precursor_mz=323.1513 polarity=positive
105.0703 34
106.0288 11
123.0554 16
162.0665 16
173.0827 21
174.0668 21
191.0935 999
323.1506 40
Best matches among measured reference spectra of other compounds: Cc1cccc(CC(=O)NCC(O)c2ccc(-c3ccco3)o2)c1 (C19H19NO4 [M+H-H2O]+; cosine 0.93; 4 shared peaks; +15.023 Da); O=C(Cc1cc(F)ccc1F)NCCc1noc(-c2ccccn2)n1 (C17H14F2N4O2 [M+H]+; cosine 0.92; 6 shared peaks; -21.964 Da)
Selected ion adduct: [M+H]+
Formula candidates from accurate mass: C14H26O6S (-3.1 ppm), C18H18N4O2 (+3.3 ppm), C10H23ClN8S (-4.6 ppm), C15H28ClO3P (-7.6 ppm); 37 CHNOPSFCl formulas within 10 ppm
Best-fit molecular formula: C18H18N4O2
Note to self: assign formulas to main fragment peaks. 191.0935 C9H11N4O+, 105.0703 C8H9+
Elucidated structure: Cc1cccc(CC(=O)NCCc2noc(-c3ccccn3)n2)c1
MS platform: Bruker timsTOF Pro 2
Which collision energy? 20 eV
Collision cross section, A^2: 168.8
